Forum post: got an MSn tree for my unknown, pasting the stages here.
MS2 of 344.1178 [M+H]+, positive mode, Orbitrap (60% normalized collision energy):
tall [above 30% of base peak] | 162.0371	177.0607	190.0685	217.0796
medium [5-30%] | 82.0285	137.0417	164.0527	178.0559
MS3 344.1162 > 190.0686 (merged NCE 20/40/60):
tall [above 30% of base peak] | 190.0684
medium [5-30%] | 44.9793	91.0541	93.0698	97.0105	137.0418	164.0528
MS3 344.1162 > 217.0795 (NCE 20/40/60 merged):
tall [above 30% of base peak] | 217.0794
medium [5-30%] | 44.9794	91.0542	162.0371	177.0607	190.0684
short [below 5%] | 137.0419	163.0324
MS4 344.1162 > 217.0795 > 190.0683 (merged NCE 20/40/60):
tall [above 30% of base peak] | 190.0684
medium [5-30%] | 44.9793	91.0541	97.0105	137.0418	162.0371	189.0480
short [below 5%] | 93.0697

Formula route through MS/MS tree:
C16H18N5O2S+ -(C5H6N4O2)-> C11H12NS+
C16H18N5O2S+ -(C4H5N3O2)-> C12H13N2S+ -(CHN)-> C11H12NS+
1. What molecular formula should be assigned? C16H17N5O2S
2. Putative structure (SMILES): Cc1ccc(C)c2sc(N3CC(OC(=O)c4cn(C)nn4)C3)nc12
